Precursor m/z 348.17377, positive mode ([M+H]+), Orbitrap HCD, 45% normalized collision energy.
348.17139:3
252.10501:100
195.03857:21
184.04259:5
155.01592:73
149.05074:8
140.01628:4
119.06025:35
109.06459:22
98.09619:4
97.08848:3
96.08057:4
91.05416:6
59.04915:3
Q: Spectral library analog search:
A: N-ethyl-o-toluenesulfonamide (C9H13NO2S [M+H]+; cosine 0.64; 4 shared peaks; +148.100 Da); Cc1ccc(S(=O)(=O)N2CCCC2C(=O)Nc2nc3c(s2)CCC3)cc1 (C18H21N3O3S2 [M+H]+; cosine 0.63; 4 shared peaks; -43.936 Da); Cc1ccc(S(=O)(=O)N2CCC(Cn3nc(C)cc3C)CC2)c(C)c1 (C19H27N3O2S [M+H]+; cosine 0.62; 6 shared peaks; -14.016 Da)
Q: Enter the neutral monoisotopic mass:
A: 347.1667
Q: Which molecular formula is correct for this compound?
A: C18H25N3O2S
Q: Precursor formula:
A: C18H26N3O2S+
Q: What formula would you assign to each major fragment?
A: 252.10501 C13H18NO2S+, 184.04259 C8H10NO2S+, 155.01592 C7H7O2S+, 149.05074 C5H11NO2S+, 140.01628 C6H6NOS+, 119.06025 C7H7N2+, 96.08057 C6H10N+, 91.05416 C7H7+
Q: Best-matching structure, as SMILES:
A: CCc1nccn1CC1CCN(S(=O)(=O)c2ccc(C)cc2)CC1
